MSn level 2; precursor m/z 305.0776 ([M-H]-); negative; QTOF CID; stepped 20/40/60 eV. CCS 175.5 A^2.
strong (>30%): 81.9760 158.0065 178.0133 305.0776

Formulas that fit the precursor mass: C9H21Cl2FN4S (+0.2 ppm), C10H18F3O5P (+1.6 ppm), C15H15FN2O2S (+3.4 ppm), C8H19ClN2O8 (+6.2 ppm), C8H16F2N2O8 (-8.5 ppm); 65 CHNOPSFCl formulas within 10 ppm. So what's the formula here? C15H15FN2O2S. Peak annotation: 178.0133 C9H5FNS-, 158.0065 C9H4NS-, 81.9760 C3NS-. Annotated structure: c1(F)ccccc1-c1csc(CNC(=O)C2CCOC2)n1.
